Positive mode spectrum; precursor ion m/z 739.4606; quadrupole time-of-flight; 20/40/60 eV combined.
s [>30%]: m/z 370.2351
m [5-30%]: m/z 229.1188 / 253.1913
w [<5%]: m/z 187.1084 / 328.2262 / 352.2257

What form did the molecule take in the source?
[2M+H]+
Which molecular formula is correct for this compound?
C18H31N3O5
Key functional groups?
carboxylic acid, amide, tertiary amine, morpholine
Proposed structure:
C(C(=O)O)N(CC1CN(CC(=O)NC2CCC(C)CC2)CCO1)C(C)=O
Which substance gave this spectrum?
2-{N-[(4-{[(4-methylcyclohexyl)carbamoyl]methyl}morpholin-2-yl)methyl]acetamido}acetic acid
